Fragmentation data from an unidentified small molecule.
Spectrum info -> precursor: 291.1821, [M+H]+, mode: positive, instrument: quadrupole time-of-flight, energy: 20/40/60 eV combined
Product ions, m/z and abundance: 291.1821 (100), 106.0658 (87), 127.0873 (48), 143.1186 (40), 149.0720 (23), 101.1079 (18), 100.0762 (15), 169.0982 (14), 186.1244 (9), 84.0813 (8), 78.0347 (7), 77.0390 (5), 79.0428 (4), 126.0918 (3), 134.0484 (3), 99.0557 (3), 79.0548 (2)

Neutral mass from [M+H]+: 291.1821 - 1.0073 = 290.1748 Da.
The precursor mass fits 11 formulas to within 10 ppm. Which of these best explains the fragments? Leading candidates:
C15H22N4O2 +1.9 ppm, 99%
C12H23FN4O3 -2.1 ppm, 57%
C13H27N2O3P -3.8 ppm, 54%
C8H19FN10O +7.2 ppm, 84%
C12H26N4O2S -9.7 ppm, 55%
The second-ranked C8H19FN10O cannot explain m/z 169.0982, whereas C15H22N4O2 assigns it as C8H13N2O2+.
Looks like C15H22N4O2 is the answer: fragments fit, +1.9 ppm, RDBE 7.
Fragment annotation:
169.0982 C8H13N2O2+, loss of C7H10N2
149.0720 C8H9N2O+, loss of C7H14N2O
143.1186 C7H15N2O+, loss of C8H8N2O
127.0873 C6H11N2O+, loss of C9H12N2O
106.0658 C7H8N+, loss of C8H15N3O2
101.1079 C5H13N2+, loss of C10H10N2O2
100.0762 C5H10NO+, loss of C10H13N3O
Bond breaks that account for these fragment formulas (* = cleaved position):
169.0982 *C(=O)N1CCCN(C(C)=O)CC1
149.0720 *C(=O)NC(C)c1cccnc1
143.1186 *N1CCCN(C(C)=O)CC1
106.0658 *C(C)c1cccnc1
Structure: CC(=O)N1CCCN(C(=O)NC(C)c2cccnc2)CC1 (C15H22N4O2).
